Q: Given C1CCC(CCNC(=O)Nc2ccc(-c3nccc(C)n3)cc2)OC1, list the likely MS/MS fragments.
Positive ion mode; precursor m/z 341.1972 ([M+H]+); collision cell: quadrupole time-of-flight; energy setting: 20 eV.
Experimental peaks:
strong (>30%): 130.1230 186.1028 212.0822 341.1971
medium (5-30%): 156.1021
weak (<5%): 95.0861 111.0806 113.0960 229.1095 241.1085
CCS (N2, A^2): 275.3
